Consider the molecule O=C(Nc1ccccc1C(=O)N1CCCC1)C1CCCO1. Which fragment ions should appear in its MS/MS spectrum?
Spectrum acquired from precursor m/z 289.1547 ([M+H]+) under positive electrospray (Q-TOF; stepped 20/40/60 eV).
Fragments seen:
{"peak_mz": [71.0492, 72.0807, 92.0495, 120.0449, 144.0809, 146.0233, 148.0398, 172.0760, 200.0705, 218.0818],
 "rel": [0.23, 0.35, 0.04, 0.09, 0.02, 0.02, 0.08, 0.06, 0.04, 1.00]}
